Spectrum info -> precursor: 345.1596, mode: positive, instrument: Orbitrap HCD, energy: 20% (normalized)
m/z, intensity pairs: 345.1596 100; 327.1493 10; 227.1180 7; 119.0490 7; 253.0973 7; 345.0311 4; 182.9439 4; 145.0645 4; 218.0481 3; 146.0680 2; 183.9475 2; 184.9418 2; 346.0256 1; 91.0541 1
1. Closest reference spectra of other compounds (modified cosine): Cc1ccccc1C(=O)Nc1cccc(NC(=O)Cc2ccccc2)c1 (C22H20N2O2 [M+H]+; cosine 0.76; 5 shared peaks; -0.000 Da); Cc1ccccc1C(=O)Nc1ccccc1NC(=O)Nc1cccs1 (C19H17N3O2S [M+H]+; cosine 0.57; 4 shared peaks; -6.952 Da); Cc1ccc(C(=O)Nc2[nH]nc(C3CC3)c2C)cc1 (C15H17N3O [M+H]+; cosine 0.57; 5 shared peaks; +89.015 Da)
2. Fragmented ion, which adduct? [M+H]+
3. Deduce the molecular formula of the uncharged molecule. C22H20N2O2
4. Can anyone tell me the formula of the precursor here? C22H21N2O2+
5. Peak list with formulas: 327.1493 C22H19N2O+; 253.0973 C15H13N2O2+; 227.1180 C14H15N2O+; 119.0490 C8H7O+
6. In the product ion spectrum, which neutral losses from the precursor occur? H2O (water) to 327.1493; C7H8 (toluene) to 253.0973
7. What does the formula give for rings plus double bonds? 14
8. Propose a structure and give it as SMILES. Cc1ccc(NC(=O)c2cccc(NC(=O)Cc3ccccc3)c2)cc1
